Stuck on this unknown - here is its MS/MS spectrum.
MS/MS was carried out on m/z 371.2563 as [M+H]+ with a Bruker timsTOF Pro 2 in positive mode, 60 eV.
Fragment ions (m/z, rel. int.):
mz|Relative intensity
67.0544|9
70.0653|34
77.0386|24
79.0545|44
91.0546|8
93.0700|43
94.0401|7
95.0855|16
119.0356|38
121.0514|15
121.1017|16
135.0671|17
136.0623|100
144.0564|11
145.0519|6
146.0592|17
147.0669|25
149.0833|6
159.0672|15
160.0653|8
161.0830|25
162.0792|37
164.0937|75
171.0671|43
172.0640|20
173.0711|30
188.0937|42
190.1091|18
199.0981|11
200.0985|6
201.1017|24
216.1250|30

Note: [M+H]+ assumed; M = 371.2563 - 1.0073 = 370.2490 Da.
Only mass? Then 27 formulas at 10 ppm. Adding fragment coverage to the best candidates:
C18H35N4O2P -2.0 ppm, 70%
C20H30N6O +2.5 ppm, 99%
C19H34N2O5 +6.1 ppm, 81%
In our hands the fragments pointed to C20H30N6O: +2.5 ppm, RDBE 9.
Annotated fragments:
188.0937 C9H10N5+, loss of C11H21NO
171.0671 C9H7N4+, loss of C11H24N2O
164.0937 C7H10N5+, loss of C13H21NO
162.0792 C7H8N5+, loss of C13H23NO
136.0623 C5H6N5+, loss of C15H25NO; protonated adenine
119.0356 C5H3N4+, loss of C15H28N2O
93.0700 C7H9+, loss of C13H22N6O
79.0545 C6H7+, loss of C14H24N6O
70.0653 C4H8N+, loss of C16H23N5O
For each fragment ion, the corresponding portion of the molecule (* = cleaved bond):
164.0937 *Nc1ncnc2c1ncn2CC
162.0792 *Nc1ncnc2c1ncn2CC
136.0623 *Nc1ncnc2c1ncn2*
119.0356 *c1ncnc2c1ncn2*
The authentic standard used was 4-cyclopentyl-N-[(1r,3r)-3-[(9-ethyl-9H-purin-6-yl)amino]cyclobutyl]butanamide, C20H30N6O, SMILES c12ncn(CC)c1ncnc2NC1CC(NC(=O)CCCC2CCCC2)C1.
